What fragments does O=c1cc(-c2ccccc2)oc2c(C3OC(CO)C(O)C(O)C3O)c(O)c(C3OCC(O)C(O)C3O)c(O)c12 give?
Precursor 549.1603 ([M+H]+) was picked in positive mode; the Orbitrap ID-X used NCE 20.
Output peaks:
m/z (Th) = 309.0757 339.0860 363.0862 375.0860 393.0971 411.1075 429.1155 441.1162 459.1267 465.1176 477.1174 483.1285 495.1283 513.1389 531.1498 549.1599
Relative intensity = 51 41 147 74 458 1000 61 34 63 188 36 134 346 228 120 117
